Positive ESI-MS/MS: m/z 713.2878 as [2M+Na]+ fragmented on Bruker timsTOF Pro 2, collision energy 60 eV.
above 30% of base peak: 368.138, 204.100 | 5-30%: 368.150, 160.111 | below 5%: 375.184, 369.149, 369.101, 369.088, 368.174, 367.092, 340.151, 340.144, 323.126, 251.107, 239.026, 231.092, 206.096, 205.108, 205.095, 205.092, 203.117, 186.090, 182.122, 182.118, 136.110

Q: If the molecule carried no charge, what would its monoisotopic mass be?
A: 345.1489
Q: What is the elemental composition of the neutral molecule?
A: C18H20FN3O3
Q: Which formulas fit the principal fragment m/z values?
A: 368.138 C18H20FN3NaO3+; 160.111 C9H15NNa+
Q: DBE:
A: 10
Q: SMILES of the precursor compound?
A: O=C(O)C1CC2CCCCC2N1Cc1nc(-c2ccc(F)cc2)no1
Q: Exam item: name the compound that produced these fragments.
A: 1-{[3-(4-fluorophenyl)-1,2,4-oxadiazol-5-yl]methyl}-octahydro-1H-indole-2-carboxylic acid
